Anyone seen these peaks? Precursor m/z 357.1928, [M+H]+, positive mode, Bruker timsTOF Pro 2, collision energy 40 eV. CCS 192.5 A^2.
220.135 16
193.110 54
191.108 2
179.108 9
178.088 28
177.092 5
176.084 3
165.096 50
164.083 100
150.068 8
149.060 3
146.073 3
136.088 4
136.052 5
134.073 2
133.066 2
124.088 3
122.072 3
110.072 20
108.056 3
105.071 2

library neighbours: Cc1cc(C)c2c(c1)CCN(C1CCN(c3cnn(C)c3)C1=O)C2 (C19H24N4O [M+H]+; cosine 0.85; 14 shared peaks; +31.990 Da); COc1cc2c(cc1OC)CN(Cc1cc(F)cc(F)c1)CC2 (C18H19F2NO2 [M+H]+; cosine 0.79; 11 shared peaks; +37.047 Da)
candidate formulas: C18H32Cl2F2 (+1.7 ppm), C19H24N4O3 (+1.9 ppm), C19H32O2S2 (+3.2 ppm), C15H30ClFN2O4 (-6.4 ppm); 50 CHNOPSFCl formulas within 10 ppm
formula: C19H24N4O3
smiles: COc1cc2c(cc1OC)CN(C1CCN(c3cnn(C)c3)C1=O)CC2
